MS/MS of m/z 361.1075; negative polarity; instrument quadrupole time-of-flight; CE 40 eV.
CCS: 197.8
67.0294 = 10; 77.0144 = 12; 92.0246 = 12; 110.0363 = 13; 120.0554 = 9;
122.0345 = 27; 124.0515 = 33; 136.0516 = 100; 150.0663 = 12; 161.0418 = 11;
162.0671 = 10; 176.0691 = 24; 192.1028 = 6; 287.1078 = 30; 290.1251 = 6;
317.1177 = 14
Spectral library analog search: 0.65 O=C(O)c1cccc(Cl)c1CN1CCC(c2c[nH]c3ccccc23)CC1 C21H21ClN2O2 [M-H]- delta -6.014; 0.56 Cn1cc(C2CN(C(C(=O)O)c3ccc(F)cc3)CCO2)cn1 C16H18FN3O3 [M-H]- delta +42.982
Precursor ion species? [M-H]-
Candidate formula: C17H19ClN4O3
Suggested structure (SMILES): COc1ccnc(N2CCN(Cc3cc(C(=O)O)ccc3Cl)CC2)n1
